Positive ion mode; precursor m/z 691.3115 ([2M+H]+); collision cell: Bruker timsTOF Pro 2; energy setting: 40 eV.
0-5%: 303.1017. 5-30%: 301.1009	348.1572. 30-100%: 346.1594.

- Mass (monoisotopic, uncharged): 345.1511
- what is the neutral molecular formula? C18H23N3O2S
- Formula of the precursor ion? C36H47N6O4S2+
